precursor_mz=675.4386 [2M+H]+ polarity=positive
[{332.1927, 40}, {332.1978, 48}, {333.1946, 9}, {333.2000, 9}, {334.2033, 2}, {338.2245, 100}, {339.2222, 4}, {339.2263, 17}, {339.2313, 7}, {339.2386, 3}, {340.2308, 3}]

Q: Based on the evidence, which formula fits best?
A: C21H27N3O
Q: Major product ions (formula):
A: 338.2245 C21H28N3O+
Q: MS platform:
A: Bruker timsTOF Pro 2
Q: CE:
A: 40 eV
Q: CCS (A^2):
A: 260.1
